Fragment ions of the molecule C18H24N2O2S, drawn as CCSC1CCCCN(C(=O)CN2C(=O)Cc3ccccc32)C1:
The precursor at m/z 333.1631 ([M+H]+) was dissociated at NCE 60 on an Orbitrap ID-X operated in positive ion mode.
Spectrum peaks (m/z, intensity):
tall (>30%): m/z 118.0647
medium (5-30%): m/z 81.0695, 146.0597, 98.0961, 79.0539
short (<5%): m/z 91.0539
